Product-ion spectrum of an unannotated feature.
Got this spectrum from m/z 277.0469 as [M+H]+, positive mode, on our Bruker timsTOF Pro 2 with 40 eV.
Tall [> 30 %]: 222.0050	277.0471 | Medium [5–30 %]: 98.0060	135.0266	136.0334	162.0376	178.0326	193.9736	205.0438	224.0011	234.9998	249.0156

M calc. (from [M+H]+): 277.0469 - 1.0073 = 276.0396 Da
My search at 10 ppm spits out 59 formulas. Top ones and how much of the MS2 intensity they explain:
C5H14ClFN6S2 +0.8 ppm, 91%
C7H11F3N2O4S +1.7 ppm, 91%
C13H12N2OS2 +1.9 ppm, 91%
Equal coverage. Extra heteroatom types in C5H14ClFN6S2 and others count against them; C13H12N2OS2 stands (+1.9 ppm, RDBE 9).
Main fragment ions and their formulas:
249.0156 C11H9N2OS2+, loss of ethylene (C2H4)
234.9998 C10H7N2OS2+, loss of C3H6
222.0050 C10H8NOS2+, loss of C3H5N
205.0438 C10H9N2OS+, loss of C3H4S
193.9736 C8H4NOS2+, loss of C5H9N
Candidate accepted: C=C1Cn2c(nc3sc4c(c3c2=O)CCCC4)S1, C13H12N2OS2.
